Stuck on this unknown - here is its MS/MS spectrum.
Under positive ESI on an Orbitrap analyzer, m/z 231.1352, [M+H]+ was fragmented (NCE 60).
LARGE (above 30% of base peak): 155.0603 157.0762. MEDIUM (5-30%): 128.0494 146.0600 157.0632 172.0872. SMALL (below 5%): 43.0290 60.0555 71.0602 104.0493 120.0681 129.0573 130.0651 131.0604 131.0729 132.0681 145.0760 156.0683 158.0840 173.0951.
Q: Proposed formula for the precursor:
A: C11H15N6+
Q: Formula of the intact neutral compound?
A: C11H14N6
Q: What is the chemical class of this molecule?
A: Benzenoids / Indanes
Q: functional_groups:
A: guanidine; benzene ring
Q: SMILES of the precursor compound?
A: N=C(N)c1cccc2c1CCC2=NN=C(N)N
Q: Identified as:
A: Sardomozide
